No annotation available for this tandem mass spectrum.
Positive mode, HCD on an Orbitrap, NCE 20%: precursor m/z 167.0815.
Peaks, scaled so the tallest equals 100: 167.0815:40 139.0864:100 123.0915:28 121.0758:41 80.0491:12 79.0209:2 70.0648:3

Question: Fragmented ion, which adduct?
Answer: [M+H]+
Question: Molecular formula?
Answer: C8H10N2O2
Question: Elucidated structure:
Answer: Cc1nc(C)c(C(=O)O)nc1C
